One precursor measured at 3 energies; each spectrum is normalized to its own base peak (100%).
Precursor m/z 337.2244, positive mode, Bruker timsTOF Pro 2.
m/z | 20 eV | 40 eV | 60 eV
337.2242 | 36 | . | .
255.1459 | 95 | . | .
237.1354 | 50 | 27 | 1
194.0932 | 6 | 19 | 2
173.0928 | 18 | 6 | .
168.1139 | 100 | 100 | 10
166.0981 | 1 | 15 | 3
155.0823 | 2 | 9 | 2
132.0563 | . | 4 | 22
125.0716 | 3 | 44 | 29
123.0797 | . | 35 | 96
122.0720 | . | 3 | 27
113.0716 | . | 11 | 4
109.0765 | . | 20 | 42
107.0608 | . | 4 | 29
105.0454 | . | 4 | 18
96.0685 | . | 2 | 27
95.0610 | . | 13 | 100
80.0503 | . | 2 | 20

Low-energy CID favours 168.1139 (C8H14N3O+), whereas high-energy CID favours 95.0610 (C5H7N2+).
What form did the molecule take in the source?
[M+H]+
Which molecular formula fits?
C17H28N4O3
Which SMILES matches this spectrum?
Cn1cc(C2CN(C(=O)NCCOC3CCCCC3)CCO2)cn1
